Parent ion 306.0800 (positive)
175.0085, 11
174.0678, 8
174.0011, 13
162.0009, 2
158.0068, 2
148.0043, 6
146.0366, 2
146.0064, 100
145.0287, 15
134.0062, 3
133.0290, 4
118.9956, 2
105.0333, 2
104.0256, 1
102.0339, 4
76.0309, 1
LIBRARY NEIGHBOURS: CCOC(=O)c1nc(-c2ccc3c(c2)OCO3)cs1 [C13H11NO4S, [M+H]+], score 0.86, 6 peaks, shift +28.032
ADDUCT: [M+H]+
FORMULA: C15H15NO4S
FRAGMENTS: 175.0085 C9H5NOS+; 174.0011 C9H4NOS+; 146.0064 C8H4NS+; 133.0290 C8H5O2+
SMILES: CCOC(=O)c1nc(-c2ccc3c(c2)OCCCO3)cs1
INSTRUMENT: Bruker timsTOF Pro 2
COLLISION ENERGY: 60 eV
CCS: 171.3
